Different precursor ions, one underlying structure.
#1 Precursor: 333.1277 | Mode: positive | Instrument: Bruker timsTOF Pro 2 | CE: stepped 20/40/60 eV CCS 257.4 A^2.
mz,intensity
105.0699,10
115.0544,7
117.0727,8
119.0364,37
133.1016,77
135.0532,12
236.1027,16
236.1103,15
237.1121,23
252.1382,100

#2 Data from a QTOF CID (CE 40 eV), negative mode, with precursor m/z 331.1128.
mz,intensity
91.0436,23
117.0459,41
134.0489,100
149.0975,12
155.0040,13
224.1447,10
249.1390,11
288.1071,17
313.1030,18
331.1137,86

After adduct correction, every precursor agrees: 332.1204 from 333.1277 as [M+H]+, 332.1201 from 331.1128 as [M-H]-.
Formula	C17H20N2O3S
Fragments	from the [M-H]- precursor, 313.1030 C17H17N2O2S-, 288.1071 C16H18NO2S-, 134.0489 C7H6N2O-, 117.0459 C7H5N2-, 91.0436 C6H5N-
Smiles	c1cccc(C(N)=O)c1NS(=O)(=O)c1c(C)c(C)cc(C)c1C
